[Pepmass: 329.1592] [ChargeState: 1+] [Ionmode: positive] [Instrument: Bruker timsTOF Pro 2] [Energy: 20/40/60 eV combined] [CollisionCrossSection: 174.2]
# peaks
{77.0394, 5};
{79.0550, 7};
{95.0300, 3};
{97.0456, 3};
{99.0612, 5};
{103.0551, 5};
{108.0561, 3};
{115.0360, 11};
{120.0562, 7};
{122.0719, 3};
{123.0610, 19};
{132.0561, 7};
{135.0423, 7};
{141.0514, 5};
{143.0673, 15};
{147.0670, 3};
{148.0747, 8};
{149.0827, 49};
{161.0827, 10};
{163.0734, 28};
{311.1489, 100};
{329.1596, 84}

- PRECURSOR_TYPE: [M+H]+
- Mass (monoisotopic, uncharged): 328.1511
- Precursor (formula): C15H20F3N4O+
- Major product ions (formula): 311.1489 C15H18F3N4+; 163.0734 C8H10F3+; 161.0827 C8H9N4+; 149.0827 C7H9N4+; 135.0423 C6H6F3+
- How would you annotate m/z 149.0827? C7H9N4+
- Loss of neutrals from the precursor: H2O (water) to 311.1489
- Assigned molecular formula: C15H19F3N4O
- Number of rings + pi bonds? 7
- Moieties: alcohol; pyrazole; trifluoromethyl
- Proposed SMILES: Cc1cc2c(NCC3(O)CCCC(C(F)(F)F)C3)nccn2n1
- Library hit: 1-[({2-methylpyrazolo[1,5-a]pyrazin-4-yl}amino)methyl]-3-(trifluoromethyl)cyclohexan-1-ol
